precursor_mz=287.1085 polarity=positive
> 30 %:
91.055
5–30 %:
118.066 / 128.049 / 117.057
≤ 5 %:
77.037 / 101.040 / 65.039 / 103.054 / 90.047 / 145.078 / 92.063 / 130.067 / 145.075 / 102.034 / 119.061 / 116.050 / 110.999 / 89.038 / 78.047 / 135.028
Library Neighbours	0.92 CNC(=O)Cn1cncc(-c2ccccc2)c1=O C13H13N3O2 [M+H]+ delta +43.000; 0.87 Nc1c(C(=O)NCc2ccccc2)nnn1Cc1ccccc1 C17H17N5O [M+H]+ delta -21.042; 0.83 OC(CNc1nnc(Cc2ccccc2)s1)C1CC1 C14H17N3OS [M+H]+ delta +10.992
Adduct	[M+H]+
Neutral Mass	286.1001
Candidate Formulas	C11H21Cl2FN2O (-1.0 ppm), C14H16F2O4 (-1.5 ppm), C13H14N6S (+4.0 ppm), C17H18O2S (-5.3 ppm); 39 CHNOPSFCl formulas within 10 ppm
Formula	C13H14N6S
Precursor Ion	C13H15N6S+
Diagnostic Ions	91.055 = benzyl/tropylium; 77.037 = phenyl
Smiles	Cc1nsc(NCc2ccc(Cn3cncn3)cc2)n1
Instrument	Bruker timsTOF Pro 2
Collision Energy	60 eV
Ccs	158.8
